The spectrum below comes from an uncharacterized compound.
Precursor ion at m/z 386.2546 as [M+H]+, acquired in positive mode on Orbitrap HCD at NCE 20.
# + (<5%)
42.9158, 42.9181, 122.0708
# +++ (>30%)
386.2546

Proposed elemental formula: C21H31N5O2. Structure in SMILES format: O=C1CC2(CCCC2)CC(=O)N1CCCCN1CCN(c2ncccn2)CC1. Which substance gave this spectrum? buspirone.
